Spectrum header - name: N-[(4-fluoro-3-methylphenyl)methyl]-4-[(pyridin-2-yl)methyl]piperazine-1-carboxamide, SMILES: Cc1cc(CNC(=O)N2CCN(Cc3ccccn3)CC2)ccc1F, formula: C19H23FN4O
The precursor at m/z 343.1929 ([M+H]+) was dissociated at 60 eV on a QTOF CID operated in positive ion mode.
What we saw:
99.092;1000  92.050;966  123.061;908  135.092;710  93.057;313  178.135;282  84.068;274  106.066;208  94.065;157  80.050;152  103.055;152  118.066;142  85.076;125  77.039;121  134.085;115  133.077;114  121.076;100  70.065;80  83.061;69  176.119;64
CCS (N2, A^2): 170.6
